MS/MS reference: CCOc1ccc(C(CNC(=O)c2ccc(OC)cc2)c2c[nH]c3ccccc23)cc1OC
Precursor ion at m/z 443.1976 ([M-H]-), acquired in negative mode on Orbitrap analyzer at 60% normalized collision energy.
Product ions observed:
strong (>30%): 41.9979 235.0620 236.0699 250.0855
medium (5-30%): 150.0548 207.0673 208.0751
weak (<5%): 234.0542
